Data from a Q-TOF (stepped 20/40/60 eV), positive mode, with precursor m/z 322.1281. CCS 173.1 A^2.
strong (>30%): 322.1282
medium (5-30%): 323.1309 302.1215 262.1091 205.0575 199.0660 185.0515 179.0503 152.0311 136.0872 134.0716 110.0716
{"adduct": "[M+H]+", "neutral_mass": "321.1201", "fragments": "302.1215 C15H14F2N5+, 205.0575 C11H7F2N2+, 152.0311 C8H4F2N+, 136.0872 C7H10N3+, 110.0716 C5H8N3+", "formula": "C15H14F3N5", "groups": "aniline nitrogen, nitrile, benzene ring, trifluoromethyl", "smiles": "Cc1nc2n(n1)CC(Nc1ccc(C(F)(F)F)c(C#N)c1)CC2"}
